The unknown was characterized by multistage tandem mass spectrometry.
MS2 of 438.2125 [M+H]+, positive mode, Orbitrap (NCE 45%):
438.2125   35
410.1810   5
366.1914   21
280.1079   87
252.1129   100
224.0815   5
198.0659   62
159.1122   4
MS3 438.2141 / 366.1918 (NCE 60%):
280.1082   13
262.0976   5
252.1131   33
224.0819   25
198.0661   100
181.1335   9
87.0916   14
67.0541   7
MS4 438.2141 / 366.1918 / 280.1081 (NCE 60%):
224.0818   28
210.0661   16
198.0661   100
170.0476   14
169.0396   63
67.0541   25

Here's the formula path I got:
C23H28N5O4+, minus C3H4O2 gives C20H24N5O2+, minus C4H10N2 gives C16H14N3O2+
Question: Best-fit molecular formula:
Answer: C23H27N5O4
Question: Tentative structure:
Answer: CCOC(=O)N1CCN(C(=O)C2CCN(c3ncnc4c3oc3ccccc34)CC2)CC1
